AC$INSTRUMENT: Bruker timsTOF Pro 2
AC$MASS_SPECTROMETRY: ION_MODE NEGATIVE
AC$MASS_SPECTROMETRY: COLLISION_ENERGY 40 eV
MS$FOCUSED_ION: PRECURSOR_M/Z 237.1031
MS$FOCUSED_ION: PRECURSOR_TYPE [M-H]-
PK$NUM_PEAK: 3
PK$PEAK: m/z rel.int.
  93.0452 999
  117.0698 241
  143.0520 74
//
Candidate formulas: C15H14N2O (-1.0 ppm), C10H14F4N2 (+4.5 ppm), C14H19ClO (-8.7 ppm), C8H19N2O4P (+9.0 ppm); 10 CHNOPSFCl formulas within 10 ppm. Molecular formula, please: C15H14N2O. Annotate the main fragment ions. 143.0520 C10H7O-; 117.0698 C9H9-; 93.0452 C5H5N2-. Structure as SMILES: O=C(Nc1ccncc1)C1CC1c1ccccc1.
